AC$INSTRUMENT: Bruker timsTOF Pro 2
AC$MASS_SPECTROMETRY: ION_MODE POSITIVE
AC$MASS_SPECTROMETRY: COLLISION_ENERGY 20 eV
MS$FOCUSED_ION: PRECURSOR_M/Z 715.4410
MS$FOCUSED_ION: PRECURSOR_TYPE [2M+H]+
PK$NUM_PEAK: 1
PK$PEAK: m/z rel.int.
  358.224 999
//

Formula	C19H27N5O2
Fragments	358.224 C19H28N5O2+
Rdbe	9
